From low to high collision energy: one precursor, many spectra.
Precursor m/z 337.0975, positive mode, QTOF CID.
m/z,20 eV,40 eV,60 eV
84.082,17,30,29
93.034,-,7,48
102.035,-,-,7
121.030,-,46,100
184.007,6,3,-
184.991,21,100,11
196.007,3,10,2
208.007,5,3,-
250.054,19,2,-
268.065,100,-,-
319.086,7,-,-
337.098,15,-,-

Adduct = [M+H]+
Fragments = 268.065 C12H14NO4S+; 250.054 C12H12NO3S+; 196.007 C8H6NO3S+; 93.034 C6H5O+; 84.082 C5H10N+
Formula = C14H16N4O4S
Smiles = O=C(O)c1ccccc1S(=O)(=O)N1CCCC(n2ccnn2)C1
